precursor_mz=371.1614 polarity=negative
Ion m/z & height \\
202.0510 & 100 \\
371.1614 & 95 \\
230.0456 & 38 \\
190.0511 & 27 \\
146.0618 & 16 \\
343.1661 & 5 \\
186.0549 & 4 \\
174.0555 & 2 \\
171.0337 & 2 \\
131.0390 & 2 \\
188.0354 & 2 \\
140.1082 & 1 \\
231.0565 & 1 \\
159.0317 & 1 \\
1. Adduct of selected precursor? [M-H]-
2. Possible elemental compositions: C20H24N2O5 (+0.4 ppm), C12H28N4O7S (+2.2 ppm), C10H25FN8O4S (-4.5 ppm), C20H24F4O2 (-6.9 ppm), C15H30ClFN2O3S (+10.0 ppm); 83 CHNOPSFCl formulas within 10 ppm
3. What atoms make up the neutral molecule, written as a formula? C20H24N2O5
4. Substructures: ester, amide, methoxy, benzene ring, indole, morpholine
5. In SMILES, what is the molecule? C12CCCCC1N(C(=O)COC(=O)c1cc3ccc(OC)cc3[nH]1)CCO2
6. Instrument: Bruker timsTOF Pro 2
7. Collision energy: 20 eV
8. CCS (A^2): 190.9
